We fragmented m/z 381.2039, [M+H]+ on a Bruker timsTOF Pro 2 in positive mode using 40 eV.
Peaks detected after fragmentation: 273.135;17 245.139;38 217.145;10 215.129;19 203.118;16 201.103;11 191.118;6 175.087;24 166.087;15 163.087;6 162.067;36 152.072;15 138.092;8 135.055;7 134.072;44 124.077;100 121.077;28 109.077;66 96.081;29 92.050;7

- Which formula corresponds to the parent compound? C20H24N6O2
- SMILES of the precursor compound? Cc1cccnc1NC(=O)C1CCCN(Cc2cc(-c3cnn(C)c3)no2)C1
